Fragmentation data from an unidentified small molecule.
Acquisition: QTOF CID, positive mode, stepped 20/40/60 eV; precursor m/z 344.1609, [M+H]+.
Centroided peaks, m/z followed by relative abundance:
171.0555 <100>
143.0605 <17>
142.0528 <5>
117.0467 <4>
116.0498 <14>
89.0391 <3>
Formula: C18H21N3O4
Title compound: 3-[N-(oxan-4-yl)-1-[4-(1H-pyrazol-1-yl)phenyl]formamido]propanoic acid
Annotated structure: O=C(O)CCN(C(=O)c1ccc(-n2cccn2)cc1)C1CCOCC1
